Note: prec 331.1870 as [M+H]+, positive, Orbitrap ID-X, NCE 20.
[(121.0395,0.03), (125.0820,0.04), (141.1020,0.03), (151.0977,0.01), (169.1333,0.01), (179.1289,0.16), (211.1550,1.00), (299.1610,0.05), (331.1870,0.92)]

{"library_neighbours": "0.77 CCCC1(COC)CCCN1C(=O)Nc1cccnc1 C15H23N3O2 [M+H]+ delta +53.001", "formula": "C16H22N6O2", "neutral_losses": "CH4O (methanol) to 299.1610", "smiles": "CCn1c(C(=O)Nc2ccccn2)nnc1N1CCC(OC)CC1"}
